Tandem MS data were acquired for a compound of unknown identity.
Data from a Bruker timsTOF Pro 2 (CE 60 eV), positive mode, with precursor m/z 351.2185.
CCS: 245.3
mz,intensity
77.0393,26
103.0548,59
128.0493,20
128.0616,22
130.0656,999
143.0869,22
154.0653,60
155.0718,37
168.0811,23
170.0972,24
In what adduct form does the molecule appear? [M+H]+
Mass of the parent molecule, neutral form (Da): 350.2107
Deduce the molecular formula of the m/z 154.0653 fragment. C11H8N+
Determine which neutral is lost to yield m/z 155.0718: C10H18N3O
Assigned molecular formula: C21H26N4O
How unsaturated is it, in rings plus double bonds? 11
Tentative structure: CN(C)Cc1cc(OC2CCN(Cc3cccc4[nH]ccc34)C2)ccn1
